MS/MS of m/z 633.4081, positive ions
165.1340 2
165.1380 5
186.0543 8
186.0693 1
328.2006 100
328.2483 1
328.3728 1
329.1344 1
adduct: [2M+Na]+
formula: C17H27N3O2
precursor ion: C34H54N6NaO4+
name: N-[2-(2,2-dimethylpyrrolidin-1-yl)ethyl]-2-(6-ethoxypyridin-2-yl)acetamide
smiles: CCOc1cccc(CC(=O)NCCN2CCCC2(C)C)n1
instrument: Bruker timsTOF Pro 2
collision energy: stepped 20/40/60 eV
ccs: 262.0
